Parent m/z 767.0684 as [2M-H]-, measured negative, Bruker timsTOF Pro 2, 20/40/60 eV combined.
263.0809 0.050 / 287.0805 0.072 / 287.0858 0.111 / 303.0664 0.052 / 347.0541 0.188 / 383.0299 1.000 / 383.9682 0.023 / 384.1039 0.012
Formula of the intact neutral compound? C16H17ClN2O3S2. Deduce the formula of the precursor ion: C32H33Cl2N4O6S4-. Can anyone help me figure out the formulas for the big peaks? 383.0299 C16H16ClN2O3S2-. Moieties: carboxylic acid; amide; piperidine; thiophene; thiazole; aryl chloride. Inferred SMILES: O=C(O)CCC1CCCN(C(=O)c2csc(-c3ccc(Cl)s3)n2)C1.
